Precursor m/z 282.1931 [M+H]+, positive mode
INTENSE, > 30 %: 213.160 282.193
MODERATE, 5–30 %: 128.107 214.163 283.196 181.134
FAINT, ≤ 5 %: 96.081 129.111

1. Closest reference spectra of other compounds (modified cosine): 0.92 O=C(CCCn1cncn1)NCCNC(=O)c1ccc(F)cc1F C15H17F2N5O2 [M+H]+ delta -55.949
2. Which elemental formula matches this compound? C13H23N5O2
3. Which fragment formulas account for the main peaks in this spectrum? 213.160 C11H21N2O2+, 181.134 C10H17N2O+, 128.107 C7H14NO+
4. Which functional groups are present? amide; methoxy; tertiary amine; pyrrolidine
5. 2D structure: COC1CC(CN(C)C(=O)CCn2cncn2)N(C)C1
6. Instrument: Bruker timsTOF Pro 2
7. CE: 20 eV
8. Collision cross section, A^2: 161.2
